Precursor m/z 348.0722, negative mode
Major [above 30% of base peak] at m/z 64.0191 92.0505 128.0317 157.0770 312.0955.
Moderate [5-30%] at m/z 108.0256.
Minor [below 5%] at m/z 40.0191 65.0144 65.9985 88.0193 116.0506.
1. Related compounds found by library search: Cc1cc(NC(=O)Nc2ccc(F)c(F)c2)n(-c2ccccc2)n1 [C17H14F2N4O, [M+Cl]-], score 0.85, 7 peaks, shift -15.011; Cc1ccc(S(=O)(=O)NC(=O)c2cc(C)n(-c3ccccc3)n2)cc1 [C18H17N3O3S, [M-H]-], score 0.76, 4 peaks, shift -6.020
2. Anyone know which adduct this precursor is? [M+Cl]-
3. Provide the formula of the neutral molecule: C17H13F2N3O
4. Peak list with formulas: 312.0955 C17H12F2N3O-; 157.0770 C10H9N2-; 128.0317 C6H4F2N-; 108.0256 C6H3FN-; 92.0505 C6H6N-; 88.0193 C6H2N-; 64.0191 C4H2N-
5. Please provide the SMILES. Cc1c(C(=O)Nc2cc(F)cc(F)c2)cnn1-c1ccccc1
6. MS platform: Orbitrap ID-X, MSn scans merged into one pseudo-MS2
7. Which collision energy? stepped or merged NCE 15/20/40/60
